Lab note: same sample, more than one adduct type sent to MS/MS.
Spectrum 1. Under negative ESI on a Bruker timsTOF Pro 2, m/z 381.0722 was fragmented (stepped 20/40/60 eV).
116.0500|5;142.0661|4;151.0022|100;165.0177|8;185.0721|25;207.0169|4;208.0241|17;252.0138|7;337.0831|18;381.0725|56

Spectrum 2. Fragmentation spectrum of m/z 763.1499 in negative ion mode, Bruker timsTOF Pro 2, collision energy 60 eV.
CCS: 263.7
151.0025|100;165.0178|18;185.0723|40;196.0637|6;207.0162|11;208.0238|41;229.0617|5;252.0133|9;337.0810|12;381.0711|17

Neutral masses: 382.0795 from 381.0722 as [M-H]-; 382.0786 from 763.1499 as [2M-H]-.
Formula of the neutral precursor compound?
C20H15FN2O3S
Q: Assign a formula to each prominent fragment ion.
from the [2M-H]- precursor, 252.0133 C11H7FNO3S-; 208.0238 C10H7FNOS-; 185.0723 C11H9N2O-; 151.0025 C8H4FS-
Top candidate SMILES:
O=C(NC(Cc1c[nH]c2ccccc12)C(=O)O)c1cc2cc(F)ccc2s1
